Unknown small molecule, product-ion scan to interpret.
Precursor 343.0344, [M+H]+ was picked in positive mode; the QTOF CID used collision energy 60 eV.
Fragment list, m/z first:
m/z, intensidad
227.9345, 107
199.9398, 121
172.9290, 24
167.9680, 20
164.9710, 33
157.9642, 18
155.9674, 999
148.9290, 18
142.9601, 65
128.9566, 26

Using [M+H]+, the arithmetic 343.0344 - 1.0073 gives 342.0271 Da for M.
141 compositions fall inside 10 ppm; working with C14H15ClN2O2S2 (+2.3 ppm; RDBE 8).
Peak-by-peak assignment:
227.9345 C8H3ClNOS2+, loss of C6H13NO
199.9398 C7H3ClNS2+, loss of C7H13NO2
Result: 1-[2-(5-chlorothiophen-2-yl)-1,3-thiazole-4-carbonyl]-4-methoxypiperidine | C14H15ClN2O2S2 | COC1CCN(C(=O)c2csc(-c3ccc(Cl)s3)n2)CC1
